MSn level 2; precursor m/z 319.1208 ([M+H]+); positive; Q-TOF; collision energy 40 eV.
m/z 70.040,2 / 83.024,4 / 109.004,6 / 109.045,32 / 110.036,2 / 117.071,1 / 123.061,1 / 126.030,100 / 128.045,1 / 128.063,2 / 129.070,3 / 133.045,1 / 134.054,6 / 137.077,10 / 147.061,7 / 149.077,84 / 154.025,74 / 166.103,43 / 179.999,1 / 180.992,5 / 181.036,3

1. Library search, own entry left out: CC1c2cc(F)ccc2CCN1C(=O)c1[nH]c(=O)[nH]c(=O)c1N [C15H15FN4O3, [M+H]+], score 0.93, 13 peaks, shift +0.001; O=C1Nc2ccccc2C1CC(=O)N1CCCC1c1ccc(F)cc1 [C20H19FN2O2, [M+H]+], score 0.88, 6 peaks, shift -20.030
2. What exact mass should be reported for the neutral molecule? 318.1128
3. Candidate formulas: C12H16F2N4O4 (-1.4 ppm), C15H15FN4O3 (+2.2 ppm), C11H21ClF2N2O4 (-7.1 ppm), C10H18N6O4S (+7.9 ppm), C13H14F4N4O (+9.9 ppm); 61 CHNOPSFCl formulas within 10 ppm
4. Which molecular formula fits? C15H15FN4O3
5. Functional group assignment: amide, benzene ring, pyrimidine, aryl fluoride
6. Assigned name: 5-amino-6-(6-fluoro-1-methyl-1,2,3,4-tetrahydroisoquinoline-2-carbonyl)-1,2,3,4-tetrahydropyrimidine-2,4-dione
7. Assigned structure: CC1c2ccc(F)cc2CCN1C(=O)c1[nH]c(=O)[nH]c(=O)c1N
